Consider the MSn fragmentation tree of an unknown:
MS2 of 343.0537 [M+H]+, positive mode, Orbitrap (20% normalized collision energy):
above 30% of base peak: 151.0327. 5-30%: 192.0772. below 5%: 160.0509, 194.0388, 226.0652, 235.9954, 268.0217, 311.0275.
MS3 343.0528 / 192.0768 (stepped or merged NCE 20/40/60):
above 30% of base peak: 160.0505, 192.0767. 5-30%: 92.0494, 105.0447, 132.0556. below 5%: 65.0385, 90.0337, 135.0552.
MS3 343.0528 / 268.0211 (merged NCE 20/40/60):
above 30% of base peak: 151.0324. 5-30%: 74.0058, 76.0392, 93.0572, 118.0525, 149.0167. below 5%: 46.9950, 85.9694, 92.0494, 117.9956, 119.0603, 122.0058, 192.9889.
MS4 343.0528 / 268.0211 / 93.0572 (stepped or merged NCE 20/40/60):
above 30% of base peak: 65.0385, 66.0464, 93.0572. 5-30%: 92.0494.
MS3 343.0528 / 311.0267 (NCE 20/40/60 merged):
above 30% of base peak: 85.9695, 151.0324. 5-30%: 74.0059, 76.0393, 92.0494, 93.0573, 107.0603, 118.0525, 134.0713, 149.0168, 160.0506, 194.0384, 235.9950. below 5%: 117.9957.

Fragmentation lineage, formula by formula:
C12H15N4O4S2+, minus C3H5NO2S2 gives C9H10N3O2+
C12H15N4O4S2+, minus C2H5NO2 gives C10H10N3O2S2+, minus C4H3N2O2S2 gives C6H7N+
C12H15N4O4S2+, minus CH4O gives C11H11N4O3S2+
Formula: C12H14N4O4S2
Smiles: COC(=O)N=C(S)Nc1ccccc1NC(S)=NC(=O)OC
Name: dimethyl 4,4-o-phenylene-bis (3-thiophanate)
